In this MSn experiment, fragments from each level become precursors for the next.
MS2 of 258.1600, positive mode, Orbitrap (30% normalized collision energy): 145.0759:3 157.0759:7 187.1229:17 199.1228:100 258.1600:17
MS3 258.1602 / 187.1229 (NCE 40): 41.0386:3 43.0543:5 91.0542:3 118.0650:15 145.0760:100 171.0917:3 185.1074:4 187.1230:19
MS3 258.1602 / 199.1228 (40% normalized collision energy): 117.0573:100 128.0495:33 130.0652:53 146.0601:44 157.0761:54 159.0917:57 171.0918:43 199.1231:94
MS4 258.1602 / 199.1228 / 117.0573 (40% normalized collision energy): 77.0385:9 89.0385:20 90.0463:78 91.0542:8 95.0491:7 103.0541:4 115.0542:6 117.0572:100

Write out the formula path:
C15H20N3O+, minus C3H5NO gives C12H15N2+
C15H20N3O+, minus C2H5NO gives C13H15N2+
Precursor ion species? [M+H]+
What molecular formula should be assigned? C15H19N3O
Translate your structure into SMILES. CC(=O)NCc1cn(-c2ccccc2)nc1C(C)C
